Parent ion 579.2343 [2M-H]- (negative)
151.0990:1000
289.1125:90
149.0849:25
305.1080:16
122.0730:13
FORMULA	C14H18N4OS
RDBE	8
SMILES	O=C(CCc1cccs1)N1CCC(c2nnc[nH]2)CC1
INSTRUMENT	Bruker timsTOF Pro 2
COLLISION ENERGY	60 eV
CCS	245.7
